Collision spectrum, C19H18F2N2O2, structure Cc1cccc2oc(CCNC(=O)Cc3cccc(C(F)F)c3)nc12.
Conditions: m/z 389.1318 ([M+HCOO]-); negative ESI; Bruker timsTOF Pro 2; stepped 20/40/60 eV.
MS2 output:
101.040:76[C8H5-] 107.039:21 131.035:75 131.039:39 141.052:313[C8H7F2-] 145.052:139 146.061:999[C9H8NO-] 184.052:53 184.058:172[C9H8F2NO-] 227.023:41 343.129:28[C19H17F2N2O2-]
